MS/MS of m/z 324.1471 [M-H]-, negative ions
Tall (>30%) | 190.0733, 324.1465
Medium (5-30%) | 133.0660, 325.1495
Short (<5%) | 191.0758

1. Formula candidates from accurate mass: C12H22F3N5S (-1.3 ppm), C17H19N5O2 (+1.5 ppm), C13H25ClFN3O3 (-7.6 ppm), C10H24N5O5P (+8.8 ppm), C15H18F3N5 (+9.1 ppm); 31 CHNOPSFCl formulas within 10 ppm
2. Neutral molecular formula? C17H19N5O2
3. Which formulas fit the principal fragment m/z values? 190.0733 C8H8N5O-; 133.0660 C9H9O-
4. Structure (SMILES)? Cn1ncc2c(=O)[nH]c(N3CCOCC3Cc3ccccc3)nc21
5. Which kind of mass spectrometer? Bruker timsTOF Pro 2
6. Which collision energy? 20 eV
7. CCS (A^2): 181.1
